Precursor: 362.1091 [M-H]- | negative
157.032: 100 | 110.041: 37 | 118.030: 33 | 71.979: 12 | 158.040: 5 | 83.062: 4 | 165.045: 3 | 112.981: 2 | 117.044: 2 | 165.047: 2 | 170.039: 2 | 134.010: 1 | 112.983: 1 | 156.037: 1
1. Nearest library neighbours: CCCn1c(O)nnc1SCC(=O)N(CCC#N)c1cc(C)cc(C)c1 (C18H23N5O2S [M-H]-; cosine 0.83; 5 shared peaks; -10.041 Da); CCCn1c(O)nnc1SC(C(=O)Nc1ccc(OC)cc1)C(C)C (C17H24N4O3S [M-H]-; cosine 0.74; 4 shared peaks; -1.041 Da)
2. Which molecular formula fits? C16H18FN5O2S
3. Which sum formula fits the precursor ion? C16H17FN5O2S-
4. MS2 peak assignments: 118.030 C7H4NO-, 110.041 C6H5FN-, 83.062 C4H7N2-
5. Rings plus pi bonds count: 10
6. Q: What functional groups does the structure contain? amide; nitrile; thioether; benzene ring; aryl fluoride
7. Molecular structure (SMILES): CCCn1c(O)nnc1SCC(=O)N(CCC#N)c1ccccc1F
8. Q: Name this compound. N-(2-cyanoethyl)-N-(2-fluorophenyl)-2-[(5-hydroxy-4-propyl-4H-1,2,4-triazol-3-yl)sulfanyl]acetamide
9. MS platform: Bruker timsTOF Pro 2
10. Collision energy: 60 eV
11. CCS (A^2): 178.2
